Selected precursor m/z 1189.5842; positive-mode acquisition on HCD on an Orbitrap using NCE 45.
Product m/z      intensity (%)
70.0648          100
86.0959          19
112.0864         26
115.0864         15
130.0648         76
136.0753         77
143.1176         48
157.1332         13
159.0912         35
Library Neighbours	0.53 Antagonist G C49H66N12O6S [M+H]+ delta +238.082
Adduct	[M+Na]+
Formula	C56H78N16O12
Precursor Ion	C56H78N16NaO12+
Groups	amide; lactam; phenol; alcohol; guanidine; benzene ring; indole
Smiles	CCNC(=O)C1CCCN1C(=O)C(CCCN=C(N)N)NC(=O)C(CC(C)C)NC(=O)C(C)NC(=O)C(Cc1ccc(O)cc1)NC(=O)C(CO)NC(=O)C(Cc1c[nH]c2ccccc12)NC(=O)C(Cc1cnc[nH]1)NC(=O)C1CCC(=O)N1
Name	Alarelin
